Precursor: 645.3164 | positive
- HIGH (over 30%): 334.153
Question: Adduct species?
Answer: [2M+Na]+
Question: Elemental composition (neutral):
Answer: C18H21N3O2
Question: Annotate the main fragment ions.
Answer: 334.153 C18H21N3NaO2+
Question: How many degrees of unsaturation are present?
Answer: 10
Question: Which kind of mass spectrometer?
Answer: Bruker timsTOF Pro 2
Question: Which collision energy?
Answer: 40 eV
Question: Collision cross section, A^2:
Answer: 248.3
